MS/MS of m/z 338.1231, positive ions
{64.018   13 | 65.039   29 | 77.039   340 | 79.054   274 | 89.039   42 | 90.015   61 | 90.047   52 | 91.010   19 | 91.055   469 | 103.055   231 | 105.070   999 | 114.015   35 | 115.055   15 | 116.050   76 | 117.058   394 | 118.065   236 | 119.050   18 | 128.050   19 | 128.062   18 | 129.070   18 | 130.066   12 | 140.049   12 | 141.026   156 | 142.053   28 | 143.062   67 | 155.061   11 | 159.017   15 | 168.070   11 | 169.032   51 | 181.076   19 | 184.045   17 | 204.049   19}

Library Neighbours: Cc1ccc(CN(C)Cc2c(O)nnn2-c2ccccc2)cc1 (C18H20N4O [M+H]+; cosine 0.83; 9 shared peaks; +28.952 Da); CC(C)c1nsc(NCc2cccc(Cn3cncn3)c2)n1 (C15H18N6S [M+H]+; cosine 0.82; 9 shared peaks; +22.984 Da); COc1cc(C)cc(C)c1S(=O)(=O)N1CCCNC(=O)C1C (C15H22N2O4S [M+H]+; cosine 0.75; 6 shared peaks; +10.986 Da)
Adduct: [M+H]+
Formula: C15H14F3N5O
Fragments: 169.032 C6H3F2N4+; 118.065 C8H8N+; 105.070 C8H9+; 91.055 C7H7+; 89.039 C7H5+; 79.054 C6H7+; 77.039 C6H5+
Smiles: COCc1ccccc1CNc1ccc2nnc(C(F)(F)F)n2n1
Name: N-{[2-(methoxymethyl)phenyl]methyl}-3-(trifluoromethyl)-[1,2,4]triazolo[4,3-b]pyridazin-6-amine
Instrument: Bruker timsTOF Pro 2
Collision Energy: 60 eV
Ccs: 173.7
